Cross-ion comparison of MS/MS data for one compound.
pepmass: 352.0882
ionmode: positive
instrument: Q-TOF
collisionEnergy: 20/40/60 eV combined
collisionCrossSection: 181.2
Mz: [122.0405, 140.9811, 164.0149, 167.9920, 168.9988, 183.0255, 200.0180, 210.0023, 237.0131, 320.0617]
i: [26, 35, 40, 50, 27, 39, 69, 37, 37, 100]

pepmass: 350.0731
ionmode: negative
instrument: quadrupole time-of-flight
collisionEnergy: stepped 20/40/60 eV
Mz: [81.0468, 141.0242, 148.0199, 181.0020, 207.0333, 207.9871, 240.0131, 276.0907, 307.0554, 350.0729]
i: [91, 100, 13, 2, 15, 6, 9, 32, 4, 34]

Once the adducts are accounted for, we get 351.0809 from 352.0882 as [M+H]+, 351.0804 from 350.0731 as [M-H]-.
formula: C14H14FN5O3S
fragments: from the [M-H]- precursor, 240.0131 C10H7FNO3S-; 207.9871 C9H3FNO2S-; 141.0242 C4H5N4S-
smiles: C(=O)(CSc1nnnn1C1CC1)Nc1ccc(F)c(C(=O)OC)c1
